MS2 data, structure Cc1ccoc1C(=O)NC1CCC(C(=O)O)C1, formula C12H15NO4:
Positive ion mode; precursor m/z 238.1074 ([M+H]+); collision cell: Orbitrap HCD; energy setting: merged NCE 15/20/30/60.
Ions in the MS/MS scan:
| mz | abundance | label |
| --- | --- | --- |
| 53.038 | 7 | C4H5+ |
| 65.038 | 2 | C5H5+ |
| 67.054 | 6 | C5H7+ |
| 81.033 | 5 | C5H5O+ |
| 109.028 | 100 | C6H5O2+ |
| 126.055 | 3 | C6H8NO2+ |
| 192.102 | 2 | C11H14NO2+ |
| 220.097 | 16 | C12H14NO3+ |
| 238.107 | 5 | C12H16NO4+ |
